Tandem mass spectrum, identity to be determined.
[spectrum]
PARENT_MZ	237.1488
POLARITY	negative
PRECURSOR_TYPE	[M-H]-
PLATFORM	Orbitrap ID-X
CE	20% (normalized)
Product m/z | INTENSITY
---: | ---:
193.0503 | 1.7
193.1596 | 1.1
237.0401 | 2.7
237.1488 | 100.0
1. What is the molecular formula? C14H22O3
2. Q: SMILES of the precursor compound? CC1(C)CCCC2(C)C=C(C(=O)O)C(O)CC12
